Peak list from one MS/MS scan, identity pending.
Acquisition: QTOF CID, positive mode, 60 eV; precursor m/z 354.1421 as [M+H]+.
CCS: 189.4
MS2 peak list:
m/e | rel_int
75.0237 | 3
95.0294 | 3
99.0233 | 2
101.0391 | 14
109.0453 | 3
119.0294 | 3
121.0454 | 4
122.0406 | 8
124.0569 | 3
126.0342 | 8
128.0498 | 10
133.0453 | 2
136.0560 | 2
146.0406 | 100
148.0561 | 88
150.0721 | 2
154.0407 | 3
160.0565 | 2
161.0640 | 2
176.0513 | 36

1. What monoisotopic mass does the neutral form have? 353.1340
2. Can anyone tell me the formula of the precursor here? C20H18F2N3O+
3. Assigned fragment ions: 176.0513 C10H7FNO+; 148.0561 C9H7FN+; 128.0498 C9H6N+; 126.0342 C9H4N+; 122.0406 C7H5FN+; 119.0294 C8H4F+; 101.0391 C8H5+
4. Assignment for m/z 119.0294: C8H4F+
5. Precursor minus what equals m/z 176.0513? C10H11FN2
6. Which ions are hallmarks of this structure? 109.0453 = fluorobenzyl
7. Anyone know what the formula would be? C20H17F2N3O
8. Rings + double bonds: 13
9. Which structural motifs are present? amide, aniline nitrogen, benzene ring, pyridine, piperazine, aryl fluoride
10. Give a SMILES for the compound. O=C(c1cnc2ccc(F)cc2c1)N1CCN(c2ccccc2F)CC1
11. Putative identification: 6-fluoro-3-[4-(2-fluorophenyl)piperazine-1-carbonyl]quinoline
